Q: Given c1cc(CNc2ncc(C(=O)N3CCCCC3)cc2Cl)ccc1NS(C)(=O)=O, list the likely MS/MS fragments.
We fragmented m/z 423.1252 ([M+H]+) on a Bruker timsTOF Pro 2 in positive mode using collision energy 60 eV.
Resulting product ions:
Faint (≤ 5 %): [77.039 79.054 84.081 157.017]
Moderate (5–30 %): [127.006 155.001 184.043]
Intense (> 30 %): [106.066]
Collision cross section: 193.9
